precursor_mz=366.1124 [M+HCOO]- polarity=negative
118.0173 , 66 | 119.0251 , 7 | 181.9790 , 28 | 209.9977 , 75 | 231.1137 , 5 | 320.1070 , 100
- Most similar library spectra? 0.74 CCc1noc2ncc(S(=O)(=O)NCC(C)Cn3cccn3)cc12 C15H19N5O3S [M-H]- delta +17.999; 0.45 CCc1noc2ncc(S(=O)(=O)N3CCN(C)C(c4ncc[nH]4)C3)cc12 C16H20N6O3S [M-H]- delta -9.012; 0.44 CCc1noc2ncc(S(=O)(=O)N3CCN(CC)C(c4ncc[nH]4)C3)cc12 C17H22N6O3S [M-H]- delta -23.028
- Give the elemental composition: C15H19N3O3S
- Double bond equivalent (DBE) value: 8
- Please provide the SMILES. Cc1noc2ncc(S(=O)(=O)NCCC3=CCCCC3)cc12
- Which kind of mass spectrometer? Orbitrap ID-X, MSn scans merged into one pseudo-MS2
- Collision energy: stepped or merged NCE 15/20/40/60
